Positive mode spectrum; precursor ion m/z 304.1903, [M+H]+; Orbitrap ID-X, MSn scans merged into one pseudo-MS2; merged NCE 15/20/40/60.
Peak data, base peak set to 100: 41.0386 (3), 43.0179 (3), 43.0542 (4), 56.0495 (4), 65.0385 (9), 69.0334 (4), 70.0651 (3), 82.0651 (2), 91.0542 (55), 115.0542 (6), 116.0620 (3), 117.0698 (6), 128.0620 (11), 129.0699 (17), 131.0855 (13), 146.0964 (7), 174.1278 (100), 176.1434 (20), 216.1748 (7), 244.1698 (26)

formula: C18H25NO3
smiles: C1C(c2ccccc2)CCCCN1C(=O)C(C)(C)OC(C)=O
name: 2-methyl-1-oxo-1-(3-phenylazepan-1-yl)propan-2-yl acetate
